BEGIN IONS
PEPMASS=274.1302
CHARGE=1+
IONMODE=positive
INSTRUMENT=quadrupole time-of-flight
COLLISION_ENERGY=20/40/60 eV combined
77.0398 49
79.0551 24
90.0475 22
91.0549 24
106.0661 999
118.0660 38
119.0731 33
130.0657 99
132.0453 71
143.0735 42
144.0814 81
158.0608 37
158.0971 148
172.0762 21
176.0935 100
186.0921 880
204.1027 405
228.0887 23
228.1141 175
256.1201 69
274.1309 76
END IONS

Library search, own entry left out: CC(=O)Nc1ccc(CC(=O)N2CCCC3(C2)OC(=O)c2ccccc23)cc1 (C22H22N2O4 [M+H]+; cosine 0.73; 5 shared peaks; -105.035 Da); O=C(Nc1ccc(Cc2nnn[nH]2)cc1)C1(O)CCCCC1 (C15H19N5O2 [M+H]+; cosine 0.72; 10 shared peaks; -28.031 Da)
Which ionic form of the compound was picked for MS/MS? [M+H]+
What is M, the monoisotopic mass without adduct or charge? 273.1226
Neutral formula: C13H15N5O2
Molecular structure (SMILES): O=C(Nc1ccc(Cc2nnn[nH]2)cc1)C1(O)CCC1
